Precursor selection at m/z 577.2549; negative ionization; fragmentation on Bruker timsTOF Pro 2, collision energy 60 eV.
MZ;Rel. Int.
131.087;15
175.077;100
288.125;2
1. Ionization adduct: [2M-H]-
2. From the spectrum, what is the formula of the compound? C16H19NO4
3. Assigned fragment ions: 175.077 C11H11O2-, 131.087 C10H11-
4. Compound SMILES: O=C(O)C1COCCN1C(=O)c1ccc2c(c1)CCCC2
